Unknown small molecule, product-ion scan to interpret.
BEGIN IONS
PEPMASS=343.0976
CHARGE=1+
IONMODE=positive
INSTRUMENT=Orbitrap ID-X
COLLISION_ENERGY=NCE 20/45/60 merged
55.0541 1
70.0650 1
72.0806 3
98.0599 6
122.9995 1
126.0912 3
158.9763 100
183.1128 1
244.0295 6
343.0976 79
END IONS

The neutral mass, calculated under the [M+H]+ assumption, is 343.0976 - 1.0073 = 342.0903 Da.
Neutral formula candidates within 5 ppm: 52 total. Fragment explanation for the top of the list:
C10H17F2N4O5P -0.4 ppm, 100%
C16H20Cl2N2O2 +0.4 ppm, 100%
C15H20ClN2O3P +0.9 ppm, 100%
C14H16ClFN4O3 +2.4 ppm, 100%
Fragment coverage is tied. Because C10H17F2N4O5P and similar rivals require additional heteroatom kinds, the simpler C16H20Cl2N2O2 is chosen (+0.4 ppm; RDBE 7).
Main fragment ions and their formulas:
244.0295 C11H12Cl2NO+, loss of C5H9NO
158.9763 C7H5Cl2+, loss of C9H16N2O2
126.0912 C7H12NO+, loss of C9H9Cl2NO
98.0599 C5H8NO+, loss of C11H13Cl2NO
72.0806 C4H10N+, loss of C12H11Cl2NO2
Fragment-to-structure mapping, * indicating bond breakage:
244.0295 *C1CN(Cc2ccc(Cl)cc2Cl)CCO1
158.9763 *Cc1ccc(Cl)cc1Cl
126.0912 *CC(*)C(=O)N1CCCC1
98.0599 *C(=O)N1CCCC1
All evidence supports C16H20Cl2N2O2 with the connectivity C1CCN(C(=O)C2CN(Cc3ccc(Cl)cc3Cl)CCO2)C1.
